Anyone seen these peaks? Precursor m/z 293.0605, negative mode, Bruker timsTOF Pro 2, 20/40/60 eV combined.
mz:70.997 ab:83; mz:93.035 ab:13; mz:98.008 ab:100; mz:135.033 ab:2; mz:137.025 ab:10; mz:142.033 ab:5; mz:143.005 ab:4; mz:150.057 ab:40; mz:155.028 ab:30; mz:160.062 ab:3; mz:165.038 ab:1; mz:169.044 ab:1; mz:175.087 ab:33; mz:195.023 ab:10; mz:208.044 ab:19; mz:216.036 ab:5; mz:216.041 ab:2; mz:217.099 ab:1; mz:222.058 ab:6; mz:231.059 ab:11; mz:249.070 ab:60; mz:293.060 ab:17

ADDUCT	[M-H]-
FORMULA	C13H14N2O4S
SMILES	Cc1ncsc1C(=O)N(C)Cc1cc(C(=O)O)c(C)o1
